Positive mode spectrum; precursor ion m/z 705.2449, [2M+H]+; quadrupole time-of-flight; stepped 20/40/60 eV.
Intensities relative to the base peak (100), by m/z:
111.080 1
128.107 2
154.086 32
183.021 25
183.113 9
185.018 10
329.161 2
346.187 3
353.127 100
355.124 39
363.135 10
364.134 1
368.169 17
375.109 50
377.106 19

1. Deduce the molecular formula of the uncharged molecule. C17H21ClN2O4
2. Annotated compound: N-[(8-chloro-2,3-dihydro-1,4-benzodioxin-6-yl)methyl]-2-oxa-7-azaspiro[4.4]nonane-7-carboxamide
3. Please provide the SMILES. O=C(NCc1cc(Cl)c2c(c1)OCCO2)N1CCC2(CCOC2)C1
